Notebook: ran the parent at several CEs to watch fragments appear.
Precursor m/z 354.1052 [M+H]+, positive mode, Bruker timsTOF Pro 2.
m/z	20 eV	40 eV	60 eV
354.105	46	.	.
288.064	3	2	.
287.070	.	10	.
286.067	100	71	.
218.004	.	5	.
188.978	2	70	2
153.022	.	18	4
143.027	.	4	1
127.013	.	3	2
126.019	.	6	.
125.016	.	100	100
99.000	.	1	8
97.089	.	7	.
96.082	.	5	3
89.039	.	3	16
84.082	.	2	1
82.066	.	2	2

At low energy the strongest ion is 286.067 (C13H17ClNO2S+), but at high energy 125.016 (C7H6Cl+) outgrows it.
FRAGMENTS	286.067 C13H17ClNO2S+, 188.978 C7H6ClO2S+, 125.016 C7H6Cl+, 89.039 C7H5+
FORMULA	C16H20ClN3O2S
SMILES	Cc1ccc(S(=O)(=O)N2CCC(Cn3cccn3)CC2)cc1Cl
NAME	1-(3-chloro-4-methylbenzenesulfonyl)-4-[(1H-pyrazol-1-yl)methyl]piperidine
